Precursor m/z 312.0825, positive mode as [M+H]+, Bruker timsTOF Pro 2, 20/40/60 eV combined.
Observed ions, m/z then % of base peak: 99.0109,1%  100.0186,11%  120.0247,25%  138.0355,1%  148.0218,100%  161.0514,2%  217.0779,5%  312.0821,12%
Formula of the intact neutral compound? C13H14FN3O3S. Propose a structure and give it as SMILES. CNS(=O)(=O)C1CCN(C(=O)c2ccc(F)c(C#N)c2)C1. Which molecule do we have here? 1-(3-cyano-4-fluorobenzoyl)-N-methylpyrrolidine-3-sulfonamide.
